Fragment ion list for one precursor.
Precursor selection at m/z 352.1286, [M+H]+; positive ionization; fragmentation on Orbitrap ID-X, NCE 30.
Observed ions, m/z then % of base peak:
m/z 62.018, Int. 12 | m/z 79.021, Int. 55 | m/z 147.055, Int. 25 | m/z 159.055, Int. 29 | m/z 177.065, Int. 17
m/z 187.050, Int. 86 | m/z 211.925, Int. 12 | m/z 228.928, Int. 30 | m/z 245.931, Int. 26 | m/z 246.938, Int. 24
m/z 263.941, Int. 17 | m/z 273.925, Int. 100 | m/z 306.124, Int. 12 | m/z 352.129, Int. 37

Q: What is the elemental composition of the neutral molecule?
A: C19H17N3O4
Q: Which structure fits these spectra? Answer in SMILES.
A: O=C(Cn1cnc2ccccc2c1=O)NC(Cc1ccccc1)C(=O)O
